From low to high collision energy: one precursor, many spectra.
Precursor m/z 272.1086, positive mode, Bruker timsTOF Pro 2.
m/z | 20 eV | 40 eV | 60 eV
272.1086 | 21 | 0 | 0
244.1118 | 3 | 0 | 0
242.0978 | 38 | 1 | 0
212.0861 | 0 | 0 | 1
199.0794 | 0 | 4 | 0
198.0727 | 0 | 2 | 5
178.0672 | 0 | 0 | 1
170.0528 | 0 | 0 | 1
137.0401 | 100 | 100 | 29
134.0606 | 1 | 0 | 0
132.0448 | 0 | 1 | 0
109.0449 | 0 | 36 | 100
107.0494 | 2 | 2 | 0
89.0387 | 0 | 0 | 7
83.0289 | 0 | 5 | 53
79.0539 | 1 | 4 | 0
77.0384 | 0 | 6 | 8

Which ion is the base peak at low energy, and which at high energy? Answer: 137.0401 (C8H6FO+) and 109.0449 (C7H6F+), respectively.
Q: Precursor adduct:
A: [M+H-H2O]+
Q: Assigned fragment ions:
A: 242.0978 C15H13FNO+; 137.0401 C8H6FO+; 109.0449 C7H6F+
Q: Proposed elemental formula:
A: C16H16FNO3
Q: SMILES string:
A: COc1ccc(NC(=O)c2cccc(C)c2F)cc1CO
